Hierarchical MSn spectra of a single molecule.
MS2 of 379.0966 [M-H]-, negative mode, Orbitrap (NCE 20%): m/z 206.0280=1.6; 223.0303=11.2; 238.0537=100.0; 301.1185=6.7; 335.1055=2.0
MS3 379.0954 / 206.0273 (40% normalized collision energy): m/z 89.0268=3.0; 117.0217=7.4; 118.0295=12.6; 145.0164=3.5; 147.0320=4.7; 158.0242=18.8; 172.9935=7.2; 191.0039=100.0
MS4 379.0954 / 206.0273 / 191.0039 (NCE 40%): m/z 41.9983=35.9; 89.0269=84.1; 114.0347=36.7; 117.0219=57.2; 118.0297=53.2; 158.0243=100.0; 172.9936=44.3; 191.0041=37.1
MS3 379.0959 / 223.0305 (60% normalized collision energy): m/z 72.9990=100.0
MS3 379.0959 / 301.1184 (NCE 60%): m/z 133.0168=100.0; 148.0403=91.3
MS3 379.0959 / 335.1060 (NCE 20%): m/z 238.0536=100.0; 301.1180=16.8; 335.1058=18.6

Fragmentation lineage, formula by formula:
C17H19N2O6S-, minus CH2O2S gives C16H17N2O4-
C17H19N2O6S-, minus CO2 gives C16H19N2O4S-
{"formula": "C17H20N2O6S", "smiles": "COc1cccc(OC)c1C(=O)NC1C(=O)N2C1SC(C)(C)C2C(=O)O", "name": "methicillin"}
